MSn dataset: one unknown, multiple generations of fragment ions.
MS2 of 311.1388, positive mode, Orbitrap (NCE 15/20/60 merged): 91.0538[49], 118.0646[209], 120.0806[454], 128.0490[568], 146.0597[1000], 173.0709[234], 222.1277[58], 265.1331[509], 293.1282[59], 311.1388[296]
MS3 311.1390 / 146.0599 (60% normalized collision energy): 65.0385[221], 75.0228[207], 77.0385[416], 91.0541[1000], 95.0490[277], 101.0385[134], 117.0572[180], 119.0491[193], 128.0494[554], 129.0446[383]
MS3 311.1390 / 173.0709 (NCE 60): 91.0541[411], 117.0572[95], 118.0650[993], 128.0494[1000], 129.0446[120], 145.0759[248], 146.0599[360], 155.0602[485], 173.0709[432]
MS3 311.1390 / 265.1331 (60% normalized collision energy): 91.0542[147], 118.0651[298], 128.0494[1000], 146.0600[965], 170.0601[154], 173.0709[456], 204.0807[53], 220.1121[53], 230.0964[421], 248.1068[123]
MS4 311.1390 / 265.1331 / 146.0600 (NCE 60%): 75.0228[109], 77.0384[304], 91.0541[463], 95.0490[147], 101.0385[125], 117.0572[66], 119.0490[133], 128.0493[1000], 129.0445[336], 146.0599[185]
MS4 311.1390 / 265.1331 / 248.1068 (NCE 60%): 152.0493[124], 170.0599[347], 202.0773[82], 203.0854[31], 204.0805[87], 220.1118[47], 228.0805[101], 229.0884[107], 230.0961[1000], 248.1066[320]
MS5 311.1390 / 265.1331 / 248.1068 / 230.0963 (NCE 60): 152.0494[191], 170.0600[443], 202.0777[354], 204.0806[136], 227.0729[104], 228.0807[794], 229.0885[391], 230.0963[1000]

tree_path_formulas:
C18H19N2O3+, minus C9H11NO2 gives C9H8NO+
C18H19N2O3+, minus C8H10O2 gives C10H9N2O+
C18H19N2O3+, minus CH2O2 gives C17H17N2O+, minus C8H9N gives C9H8NO+
C18H19N2O3+, minus CH2O2 gives C17H17N2O+, minus H3N gives C17H14NO+, minus H2O gives C17H12N+
{"adduct": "[M+H]+", "formula": "C18H18N2O3", "smiles": "O=C(O)C(Cc1ccccc1)NC(=O)N1CCc2ccccc21", "name": "N-(2,3-dihydro-1H-indol-1-ylcarbonyl)-L-phenylalanine"}
